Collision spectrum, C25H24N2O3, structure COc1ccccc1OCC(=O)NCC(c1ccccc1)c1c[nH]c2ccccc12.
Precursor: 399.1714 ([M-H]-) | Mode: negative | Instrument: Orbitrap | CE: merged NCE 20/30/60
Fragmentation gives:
strong (>30%): 180.0656 107.0368 108.0209 399.1692 123.0444
medium (5-30%): 122.0605 148.0395 149.0235 205.0886 220.0758 166.0499
weak (<5%): 81.0339 134.0238 120.0449 41.9980 206.0963
